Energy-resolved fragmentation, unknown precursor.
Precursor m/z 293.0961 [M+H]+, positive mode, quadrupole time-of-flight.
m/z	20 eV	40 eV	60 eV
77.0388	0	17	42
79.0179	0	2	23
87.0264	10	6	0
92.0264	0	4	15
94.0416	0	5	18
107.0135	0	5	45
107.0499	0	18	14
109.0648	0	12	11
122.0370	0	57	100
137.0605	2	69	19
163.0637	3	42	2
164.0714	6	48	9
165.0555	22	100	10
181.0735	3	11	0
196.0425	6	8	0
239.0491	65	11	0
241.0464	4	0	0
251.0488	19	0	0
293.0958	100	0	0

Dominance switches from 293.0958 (C14H17N2O3S+) to 122.0370 (C7H6O2+) across the collision energy range.
Give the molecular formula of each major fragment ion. 251.0488 C11H11N2O3S+, 239.0491 C10H11N2O3S+, 137.0605 C8H9O2+, 122.0370 C7H6O2+, 109.0648 C7H9O+, 107.0499 C7H7O+, 94.0416 C6H6O+, 92.0264 C6H4O+
What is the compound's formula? C14H16N2O3S
2D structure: COc1cc(OC)cc(-c2nnc(SC3CCC3)o2)c1
